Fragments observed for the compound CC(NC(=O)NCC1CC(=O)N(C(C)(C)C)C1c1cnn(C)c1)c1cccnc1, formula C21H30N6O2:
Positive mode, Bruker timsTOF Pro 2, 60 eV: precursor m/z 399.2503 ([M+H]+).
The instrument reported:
- strong (above 30% of base peak): 106.0660,121.0769,133.0770,149.0717,161.0717
- medium (5-30%): 80.0505,94.0660,95.0614,118.0590,119.0611,123.0927,135.0924,166.0985,178.0986
- weak (below 5%): 92.0502,96.0457,104.0503,134.0482,150.1032,160.0876
Ion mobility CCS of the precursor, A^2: 195.1
